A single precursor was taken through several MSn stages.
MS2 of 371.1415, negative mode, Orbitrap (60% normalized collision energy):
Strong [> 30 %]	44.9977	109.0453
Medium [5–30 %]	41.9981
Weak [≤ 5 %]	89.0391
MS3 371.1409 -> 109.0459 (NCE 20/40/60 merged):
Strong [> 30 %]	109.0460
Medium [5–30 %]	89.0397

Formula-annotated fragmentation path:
C20H20FN2O4- -(C13H14N2O4)-> C7H6F-
Q: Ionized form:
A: [M+HCOO]-
Q: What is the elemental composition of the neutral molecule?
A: C19H19FN2O2
Q: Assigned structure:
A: O=C(Cc1cccc(F)c1)NC1CCC(=O)NC1c1ccccc1
